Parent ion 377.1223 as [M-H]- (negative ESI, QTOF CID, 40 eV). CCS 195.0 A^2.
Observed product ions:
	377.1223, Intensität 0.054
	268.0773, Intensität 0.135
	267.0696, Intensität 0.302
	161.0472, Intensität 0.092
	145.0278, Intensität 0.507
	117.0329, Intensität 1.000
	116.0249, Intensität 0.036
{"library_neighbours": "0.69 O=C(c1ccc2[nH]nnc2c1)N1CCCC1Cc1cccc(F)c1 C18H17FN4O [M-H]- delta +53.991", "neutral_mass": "378.1292", "formula": "C21H16F2N4O", "precursor_ion": "C21H15F2N4O-", "smiles": "O=C(NC(Cc1cccc(F)c1)c1cccc(F)c1)c1cnc2[nH]cnc2c1"}
